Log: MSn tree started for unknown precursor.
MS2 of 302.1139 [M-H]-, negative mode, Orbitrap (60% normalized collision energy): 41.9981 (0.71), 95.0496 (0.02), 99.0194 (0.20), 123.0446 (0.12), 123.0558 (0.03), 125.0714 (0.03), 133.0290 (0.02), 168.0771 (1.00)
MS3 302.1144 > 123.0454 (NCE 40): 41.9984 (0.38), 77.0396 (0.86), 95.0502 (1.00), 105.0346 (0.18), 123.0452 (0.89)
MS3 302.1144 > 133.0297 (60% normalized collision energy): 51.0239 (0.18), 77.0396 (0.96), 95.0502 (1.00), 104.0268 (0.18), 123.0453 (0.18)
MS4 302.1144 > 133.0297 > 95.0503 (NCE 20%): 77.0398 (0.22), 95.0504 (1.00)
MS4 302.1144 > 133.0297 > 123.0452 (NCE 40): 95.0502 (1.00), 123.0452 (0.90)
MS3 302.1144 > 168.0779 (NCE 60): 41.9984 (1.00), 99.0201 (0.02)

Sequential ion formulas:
C15H16N3O4- -(C8H9N3O2)-> C7H7O2-
C15H16N3O4- -(C7H11N3O2)-> C8H5O2-
C15H16N3O4- -(C8H6O2)-> C7H10N3O2-
1. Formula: C15H17N3O4
2. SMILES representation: O=C1NC(=O)C2(CCCN(C(=O)Cc3ccc(O)cc3)C2)N1
